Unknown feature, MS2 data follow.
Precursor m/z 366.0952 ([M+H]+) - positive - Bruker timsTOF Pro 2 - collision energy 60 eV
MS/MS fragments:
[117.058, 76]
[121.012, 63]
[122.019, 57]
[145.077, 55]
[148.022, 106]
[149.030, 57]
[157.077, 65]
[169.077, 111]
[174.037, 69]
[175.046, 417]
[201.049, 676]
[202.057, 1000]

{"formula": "C16H19N3O3S2", "smiles": "c1sc(CCN2CCCC2=O)nc1-c1ccc(NS(C)(=O)=O)cc1", "name": "N-(4-{2-[2-(2-oxopyrrolidin-1-yl)ethyl]-1,3-thiazol-4-yl}phenyl)methanesulfonamide"}
